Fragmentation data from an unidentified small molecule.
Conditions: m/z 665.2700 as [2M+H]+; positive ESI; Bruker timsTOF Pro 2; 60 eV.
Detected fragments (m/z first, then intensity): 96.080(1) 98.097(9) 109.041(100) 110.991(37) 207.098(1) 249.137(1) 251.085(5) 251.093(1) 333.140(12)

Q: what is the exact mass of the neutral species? 332.1307. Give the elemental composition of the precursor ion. C32H41N8O4S2+. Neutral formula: C16H20N4O2S. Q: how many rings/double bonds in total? 9. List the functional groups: amide; piperidine; thiophene; pyrazole. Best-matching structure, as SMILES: Cn1cc(C(=O)NCC2CCN(C(=O)c3ccsc3)CC2)cn1.
